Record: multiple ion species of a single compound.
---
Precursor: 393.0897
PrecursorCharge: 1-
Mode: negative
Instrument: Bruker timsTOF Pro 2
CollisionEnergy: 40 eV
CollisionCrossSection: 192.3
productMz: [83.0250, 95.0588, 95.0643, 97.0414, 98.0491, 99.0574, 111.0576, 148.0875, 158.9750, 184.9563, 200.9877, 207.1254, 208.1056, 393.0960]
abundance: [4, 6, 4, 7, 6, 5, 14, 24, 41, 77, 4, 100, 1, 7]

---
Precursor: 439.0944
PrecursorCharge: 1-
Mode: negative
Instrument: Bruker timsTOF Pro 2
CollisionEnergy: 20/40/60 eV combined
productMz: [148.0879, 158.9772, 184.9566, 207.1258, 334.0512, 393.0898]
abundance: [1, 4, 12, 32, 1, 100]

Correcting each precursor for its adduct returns 394.0970 from 393.0897 as [M-H]-; 394.0962 from 439.0944 as [M+HCOO]-.
Question: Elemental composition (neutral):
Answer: C18H20Cl2N4O2
Question: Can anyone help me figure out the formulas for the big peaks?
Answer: from the [M+HCOO]- precursor, 393.0898 C18H19Cl2N4O2-; 207.1258 C10H15N4O-; 184.9566 C8H3Cl2O-; 158.9772 C7H5Cl2-
Question: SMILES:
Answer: CC(=O)NC1CN(C(=O)Cc2cc(Cl)ccc2Cl)CC1c1ccnn1C
